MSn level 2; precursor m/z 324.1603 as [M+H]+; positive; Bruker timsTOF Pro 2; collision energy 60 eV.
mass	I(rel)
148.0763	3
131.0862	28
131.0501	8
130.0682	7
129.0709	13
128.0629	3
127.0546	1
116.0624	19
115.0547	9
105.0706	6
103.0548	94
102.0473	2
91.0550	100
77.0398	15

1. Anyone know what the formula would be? C20H21NO3
2. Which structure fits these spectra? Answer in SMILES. O=C(O)c1ccccc1CCNC(=O)C1(c2ccccc2)CCC1
